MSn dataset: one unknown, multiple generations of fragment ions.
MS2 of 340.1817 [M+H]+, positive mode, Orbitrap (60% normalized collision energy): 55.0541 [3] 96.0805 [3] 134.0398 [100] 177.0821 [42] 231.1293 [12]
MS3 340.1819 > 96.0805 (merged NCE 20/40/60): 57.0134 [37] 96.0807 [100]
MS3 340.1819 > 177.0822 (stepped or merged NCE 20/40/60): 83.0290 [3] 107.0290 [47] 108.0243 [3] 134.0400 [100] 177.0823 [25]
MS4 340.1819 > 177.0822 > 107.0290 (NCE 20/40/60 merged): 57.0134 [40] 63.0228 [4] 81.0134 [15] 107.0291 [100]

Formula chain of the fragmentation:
C20H23FN3O+ -(C14H13FN2O)-> C6H10N+
C20H23FN3O+ -(C10H13NO)-> C10H10FN2+ -(C3H6N2)-> C7H4F+
Which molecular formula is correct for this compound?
C20H22FN3O
Tentative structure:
Cc1cc(OCC2CCCN(Cc3ccc(C#N)cc3F)C2)ccn1
